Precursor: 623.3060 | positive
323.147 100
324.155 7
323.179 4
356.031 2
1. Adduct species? [2M+Na]+
2. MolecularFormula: C16H20N4O2
3. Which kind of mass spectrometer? Bruker timsTOF Pro 2
4. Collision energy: 20 eV
5. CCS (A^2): 245.4
